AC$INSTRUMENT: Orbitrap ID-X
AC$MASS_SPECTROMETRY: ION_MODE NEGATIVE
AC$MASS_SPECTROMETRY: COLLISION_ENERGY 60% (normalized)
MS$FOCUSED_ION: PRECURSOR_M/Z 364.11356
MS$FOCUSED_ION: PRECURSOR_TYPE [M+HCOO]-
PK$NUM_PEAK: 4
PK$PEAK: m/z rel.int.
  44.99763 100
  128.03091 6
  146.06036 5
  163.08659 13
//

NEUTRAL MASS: 319.1155
FORMULA: C16H18FN3OS
SMILES: O=C(CCc1ccccc1F)NC1CCN(c2nccs2)C1
